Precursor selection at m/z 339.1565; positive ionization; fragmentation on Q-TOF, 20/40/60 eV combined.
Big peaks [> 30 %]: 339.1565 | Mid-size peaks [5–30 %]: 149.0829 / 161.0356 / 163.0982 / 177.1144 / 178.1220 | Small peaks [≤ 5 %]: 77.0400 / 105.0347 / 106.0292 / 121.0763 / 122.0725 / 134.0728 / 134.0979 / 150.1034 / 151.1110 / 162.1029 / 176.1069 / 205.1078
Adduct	[M+H]+
Neutral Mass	338.1491
Precursor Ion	C17H19N6O2+
Fragments	177.1144 C9H13N4+, 163.0982 C8H11N4+, 162.1029 C9H12N3+, 161.0356 C8H5N2O2+, 149.0829 C7H9N4+, 122.0725 C6H8N3+
Formula	C17H18N6O2
Rdbe	12
Groups	amide; furan; pyrazole
Smiles	CCNc1cc2c(nn1)CCN(C(=O)c1cc(-c3ccco3)[nH]n1)C2
